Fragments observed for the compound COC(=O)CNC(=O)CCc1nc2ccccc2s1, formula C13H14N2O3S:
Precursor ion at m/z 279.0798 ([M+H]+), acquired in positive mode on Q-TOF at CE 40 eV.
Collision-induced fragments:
strong (>30%): 162.038 [C9H8NS+] 148.022 [C8H6NS+] 190.033 [C10H8NOS+]
medium (5-30%): 109.012
Collision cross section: 162.2
